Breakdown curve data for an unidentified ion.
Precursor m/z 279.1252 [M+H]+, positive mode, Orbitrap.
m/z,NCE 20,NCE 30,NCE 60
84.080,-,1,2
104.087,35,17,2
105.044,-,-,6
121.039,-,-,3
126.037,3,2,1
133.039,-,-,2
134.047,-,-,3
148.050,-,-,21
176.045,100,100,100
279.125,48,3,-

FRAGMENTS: 176.045 C8H6N3O2+; 148.050 C7H6N3O+; 104.087 C5H11FN+
FORMULA: C13H15FN4O2
SMILES: O=C1NCc2cc(NC(=O)N3CCCC(F)C3)cnc21
